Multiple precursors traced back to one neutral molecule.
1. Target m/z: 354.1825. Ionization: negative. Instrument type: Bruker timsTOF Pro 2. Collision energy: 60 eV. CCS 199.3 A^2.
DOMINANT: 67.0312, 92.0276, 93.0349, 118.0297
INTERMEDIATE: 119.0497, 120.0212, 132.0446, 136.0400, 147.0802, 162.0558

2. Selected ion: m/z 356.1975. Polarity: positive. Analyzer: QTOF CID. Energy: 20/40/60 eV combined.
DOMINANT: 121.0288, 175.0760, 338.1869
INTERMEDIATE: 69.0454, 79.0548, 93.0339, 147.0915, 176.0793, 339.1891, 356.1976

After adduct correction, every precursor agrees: 355.1898 from 354.1825 as [M-H]-, 355.1902 from 356.1975 as [M+H]+.
formula: C20H25N3O3
fragments: from the [M+H]+ precursor, 338.1869 C20H24N3O2+, 175.0760 C11H11O2+, 121.0288 C7H5O2+, 93.0339 C6H5O+, 79.0548 C6H7+
name: rac-4-cyclobutoxy-N-[(1R,2R)-2-hydroxy-4-[(1H-pyrazol-1-yl)methyl]cyclopentyl]benzamide
smiles: O=C(NC1CC(Cn2cccn2)CC1O)c1ccc(OC2CCC2)cc1
